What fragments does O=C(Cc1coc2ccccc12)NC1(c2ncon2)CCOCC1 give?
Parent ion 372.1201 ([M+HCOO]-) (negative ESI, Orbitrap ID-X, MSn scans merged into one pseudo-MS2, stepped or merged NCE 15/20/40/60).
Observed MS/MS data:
41.0142	4
41.9982	5
44.9977	100
69.0091	87
173.0484	4
184.0767	2
226.0874	16
256.0977	4
326.1146	56
